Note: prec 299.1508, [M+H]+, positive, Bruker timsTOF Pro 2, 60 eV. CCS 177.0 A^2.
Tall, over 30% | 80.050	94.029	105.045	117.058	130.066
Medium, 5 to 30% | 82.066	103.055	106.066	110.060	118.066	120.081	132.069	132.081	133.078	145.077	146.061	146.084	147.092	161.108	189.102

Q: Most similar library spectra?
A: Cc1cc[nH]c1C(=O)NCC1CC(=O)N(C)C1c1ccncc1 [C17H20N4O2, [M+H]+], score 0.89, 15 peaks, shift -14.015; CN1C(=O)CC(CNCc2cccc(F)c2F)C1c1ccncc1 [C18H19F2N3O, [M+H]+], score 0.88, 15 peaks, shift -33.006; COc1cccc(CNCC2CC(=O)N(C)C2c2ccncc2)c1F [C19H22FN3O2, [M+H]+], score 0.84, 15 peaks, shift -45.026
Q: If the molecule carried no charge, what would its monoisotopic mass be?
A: 298.1430
Q: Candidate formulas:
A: C9H18N10S (-0.5 ppm), C16H18N4O2 (+1.8 ppm), C10H20F2N4O4 (-5.8 ppm); 28 CHNOPSFCl formulas within 10 ppm
Q: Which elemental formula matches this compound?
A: C16H18N4O2
Q: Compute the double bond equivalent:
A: 10
Q: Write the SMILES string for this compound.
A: CN1C(=O)CC(CNC(=O)c2ccc[nH]2)C1c1ccncc1
